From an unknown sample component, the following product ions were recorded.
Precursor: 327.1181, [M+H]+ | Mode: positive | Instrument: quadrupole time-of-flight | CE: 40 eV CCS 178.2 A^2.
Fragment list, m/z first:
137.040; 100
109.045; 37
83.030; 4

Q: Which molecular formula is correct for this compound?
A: C15H19FN2O3S
Q: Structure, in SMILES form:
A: C1CN(C(=O)c2ccc(C)c(F)c2)CC2CS(=O)(=O)CCN12
Q: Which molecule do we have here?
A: 8-(3-fluoro-4-methylbenzoyl)-octahydro-2lambda6-pyrazino[2,1-c][1,4]thiazine-2,2-dione
